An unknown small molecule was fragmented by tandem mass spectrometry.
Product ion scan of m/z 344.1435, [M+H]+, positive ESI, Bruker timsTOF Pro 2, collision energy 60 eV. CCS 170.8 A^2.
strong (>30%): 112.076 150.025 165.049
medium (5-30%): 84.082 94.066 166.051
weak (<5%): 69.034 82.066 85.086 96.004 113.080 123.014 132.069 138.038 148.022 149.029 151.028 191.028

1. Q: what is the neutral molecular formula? C18H21N3O2S
2. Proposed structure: Cn1c(=NC(=O)C2CCN(C(=O)C3CC3)CC2)sc2ccccc21
